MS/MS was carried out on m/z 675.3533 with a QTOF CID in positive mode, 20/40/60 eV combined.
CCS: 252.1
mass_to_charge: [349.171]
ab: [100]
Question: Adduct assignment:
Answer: [2M+Na]+
Question: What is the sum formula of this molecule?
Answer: C14H25F3N2O3
